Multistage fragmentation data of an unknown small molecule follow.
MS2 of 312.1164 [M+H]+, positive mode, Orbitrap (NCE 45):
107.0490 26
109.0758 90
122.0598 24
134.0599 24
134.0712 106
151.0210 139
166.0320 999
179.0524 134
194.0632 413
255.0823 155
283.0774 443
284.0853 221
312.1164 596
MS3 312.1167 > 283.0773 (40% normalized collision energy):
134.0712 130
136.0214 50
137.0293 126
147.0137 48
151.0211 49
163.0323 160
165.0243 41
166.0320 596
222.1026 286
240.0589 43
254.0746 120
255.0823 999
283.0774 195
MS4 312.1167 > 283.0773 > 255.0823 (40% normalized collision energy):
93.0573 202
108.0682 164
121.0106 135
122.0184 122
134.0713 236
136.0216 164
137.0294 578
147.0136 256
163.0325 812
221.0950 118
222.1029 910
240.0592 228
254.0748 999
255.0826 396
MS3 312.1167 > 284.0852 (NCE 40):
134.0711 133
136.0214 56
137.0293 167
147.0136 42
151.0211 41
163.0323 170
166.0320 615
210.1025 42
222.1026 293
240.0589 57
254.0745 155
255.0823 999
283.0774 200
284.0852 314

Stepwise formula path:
C17H18N3OS+ -(C2H5)-> C15H13N3OS+ -(CO)-> C14H13N3S+
C17H18N3OS+ -(C2H4)-> C15H14N3OS+
- What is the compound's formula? C17H17N3OS
- Enter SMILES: CCOc1ccc(-c2csc(Nc3cc(C)ccn3)n2)cc1
